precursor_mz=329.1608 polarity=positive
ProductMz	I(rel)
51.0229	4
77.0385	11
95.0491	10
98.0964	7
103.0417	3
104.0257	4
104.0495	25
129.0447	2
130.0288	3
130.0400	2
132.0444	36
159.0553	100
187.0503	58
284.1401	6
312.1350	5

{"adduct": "[M+H]+", "neutral_mass": "328.1535", "formula": "C17H20N4O3", "precursor_ion": "C17H21N4O3+", "fragments": "284.1401 C16H18N3O2+, 187.0503 C10H7N2O2+, 159.0553 C9H7N2O+, 132.0444 C8H6NO+, 104.0495 C7H6N+, 98.0964 C6H12N+, 95.0491 C6H7O+, 77.0385 C6H5+", "smiles": "NC(=O)C1(NC(=O)Cn2ncc3ccccc3c2=O)CCCCC1", "instrument": "Orbitrap ID-X, MSn scans merged into one pseudo-MS2", "collision_energy": "stepped or merged NCE 15/20/40/60"}
